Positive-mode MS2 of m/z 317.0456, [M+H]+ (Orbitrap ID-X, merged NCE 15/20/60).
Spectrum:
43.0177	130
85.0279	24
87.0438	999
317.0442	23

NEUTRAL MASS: 316.0381
FORMULA: C13H14Cl2N2O3
FRAGMENTS: 87.0438 C4H7O2+; 43.0177 C2H3O+
SMILES: CC1(CC(=O)NN=Cc2c(Cl)cccc2Cl)OCCO1
